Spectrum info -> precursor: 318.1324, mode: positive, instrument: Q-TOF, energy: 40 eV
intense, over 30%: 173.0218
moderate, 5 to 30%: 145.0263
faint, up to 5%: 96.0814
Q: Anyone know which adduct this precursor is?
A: [M+H]+
Q: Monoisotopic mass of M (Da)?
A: 317.1239
Q: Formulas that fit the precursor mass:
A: C10H22ClF2N5S (-0.4 ppm), C15H18F3NO3 (+3.9 ppm), C8H21FN5O5P (-4.1 ppm), C9H19F3N5O2P (+7.2 ppm), C10H21F2N3O4S (+9.6 ppm); 45 CHNOPSFCl formulas within 10 ppm
Q: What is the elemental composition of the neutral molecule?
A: C15H18F3NO3
Q: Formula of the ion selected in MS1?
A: C15H19F3NO3+
Q: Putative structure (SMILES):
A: COC1(CO)CCN(C(=O)c2cccc(C(F)(F)F)c2)CC1
